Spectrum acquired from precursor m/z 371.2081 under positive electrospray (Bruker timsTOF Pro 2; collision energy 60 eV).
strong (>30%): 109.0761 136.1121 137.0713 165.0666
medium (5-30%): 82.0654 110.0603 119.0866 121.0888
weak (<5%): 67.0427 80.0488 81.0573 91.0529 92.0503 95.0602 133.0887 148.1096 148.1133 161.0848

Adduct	[M+H]+
Formula	C20H26N4O3
Name	2-{[(1,4-dimethyl-2-oxo-1,2-dihydropyridin-3-yl)carbamoyl](methyl)amino}-N-(2,4,6-trimethylphenyl)acetamide
Smiles	Cc1cc(C)c(NC(=O)CN(C)C(=O)Nc2c(C)ccn(C)c2=O)c(C)c1
